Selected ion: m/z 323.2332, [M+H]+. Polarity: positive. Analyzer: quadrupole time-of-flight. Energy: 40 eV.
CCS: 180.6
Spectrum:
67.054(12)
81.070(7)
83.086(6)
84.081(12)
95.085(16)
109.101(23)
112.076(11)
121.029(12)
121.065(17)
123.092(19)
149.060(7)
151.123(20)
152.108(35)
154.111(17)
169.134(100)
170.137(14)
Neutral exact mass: 322.2256
Precursor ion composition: C18H31N2O3+
What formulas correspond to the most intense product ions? 169.134 C9H17N2O+, 151.123 C9H15N2+, 109.101 C8H13+
What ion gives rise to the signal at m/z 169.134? C9H17N2O+
To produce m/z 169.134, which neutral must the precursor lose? C9H14O2
State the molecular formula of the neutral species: C18H30N2O3
Count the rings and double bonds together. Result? 5
SMILES: CC(C)(C)C1OCCC1c1noc(CC2CCOC(CC)C2)n1
Identified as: 3-[(2S,3R)-2-tert-butyloxolan-3-yl]-5-[(2-ethyloxan-4-yl)methyl]-1,2,4-oxadiazole
